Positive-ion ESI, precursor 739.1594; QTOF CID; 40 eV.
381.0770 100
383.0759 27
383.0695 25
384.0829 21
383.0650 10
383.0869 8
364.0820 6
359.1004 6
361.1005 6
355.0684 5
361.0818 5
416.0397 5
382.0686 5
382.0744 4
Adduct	[2M+Na]+
Neutral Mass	358.0851
Formula	C16H20Cl2N2O3
